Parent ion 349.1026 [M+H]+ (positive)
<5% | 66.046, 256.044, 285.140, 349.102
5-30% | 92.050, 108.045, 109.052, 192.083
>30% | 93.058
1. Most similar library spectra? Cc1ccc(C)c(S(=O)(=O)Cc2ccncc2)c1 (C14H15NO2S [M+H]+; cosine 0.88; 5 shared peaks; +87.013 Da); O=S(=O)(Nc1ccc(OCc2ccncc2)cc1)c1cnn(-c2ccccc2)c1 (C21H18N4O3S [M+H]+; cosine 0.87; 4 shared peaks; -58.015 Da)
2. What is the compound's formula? C17H17FN2O3S
3. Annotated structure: Cc1cc(F)c(S(=O)(=O)Nc2ccccc2)cc1NC(=O)C1CC1
4. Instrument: Bruker timsTOF Pro 2
5. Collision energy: 20/40/60 eV combined
6. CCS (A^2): 179.3
